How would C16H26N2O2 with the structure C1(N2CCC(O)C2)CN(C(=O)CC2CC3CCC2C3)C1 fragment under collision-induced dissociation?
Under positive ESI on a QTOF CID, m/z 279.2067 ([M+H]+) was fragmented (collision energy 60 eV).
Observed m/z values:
| m/z | rel. int. | ion |
|---|---|---|
| 67.055 | 138 | C5H7+ |
| 79.055 | 132 | C6H7+ |
| 80.050 | 133 | C5H6N+ |
| 81.071 | 158 | C6H9+ |
| 82.066 | 215 | C5H8N+ |
| 95.086 | 544 | C7H11+ |
| 96.081 | 129 | C6H10N+ |
| 100.077 | 999 | C5H10NO+ |
| 108.082 | 563 | C7H10N+ |
| 109.102 | 391 | C8H13+ |
| 114.092 | 149 | C6H12NO+ |
| 126.092 | 221 | C7H12NO+ |
